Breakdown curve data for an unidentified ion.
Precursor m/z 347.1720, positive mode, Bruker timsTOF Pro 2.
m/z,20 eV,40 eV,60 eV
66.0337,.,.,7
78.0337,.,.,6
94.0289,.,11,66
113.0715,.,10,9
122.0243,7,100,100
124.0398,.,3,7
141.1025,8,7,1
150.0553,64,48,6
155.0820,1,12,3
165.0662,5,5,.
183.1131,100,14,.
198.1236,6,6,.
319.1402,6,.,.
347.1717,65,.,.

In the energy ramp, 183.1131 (C9H15N2O2+) starts as the base peak and 122.0243 (C6H4NO2+) ends as it.
Adduct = [M+H]+
Formula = C17H22N4O4
Smiles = CCOc1ncccc1C(=O)N1CCOC(c2nnc(C(C)C)o2)C1
